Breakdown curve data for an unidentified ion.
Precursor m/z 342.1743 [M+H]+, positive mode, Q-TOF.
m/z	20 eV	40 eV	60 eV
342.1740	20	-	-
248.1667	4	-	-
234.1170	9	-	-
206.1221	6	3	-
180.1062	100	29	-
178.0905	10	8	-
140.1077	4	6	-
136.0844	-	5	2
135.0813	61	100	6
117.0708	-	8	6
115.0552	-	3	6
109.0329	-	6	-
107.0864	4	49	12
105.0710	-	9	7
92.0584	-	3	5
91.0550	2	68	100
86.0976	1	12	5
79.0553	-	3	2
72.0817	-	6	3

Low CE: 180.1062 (C7H18NO2S+) most intense. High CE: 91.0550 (C7H7+) most intense.
Which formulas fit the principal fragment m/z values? 180.1062 C7H18NO2S+, 135.0813 C9H11O+, 107.0864 C8H11+, 91.0550 C7H7+, 86.0976 C5H12N+
Proposed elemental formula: C17H27NO4S
Write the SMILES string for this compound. O=S(=O)(CC)CC(C)N(CC)C(=O)C(C)Oc1ccc(C)cc1
Substance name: N-[1-(ethanesulfonyl)propan-2-yl]-N-ethyl-2-(4-methylphenoxy)propanamide
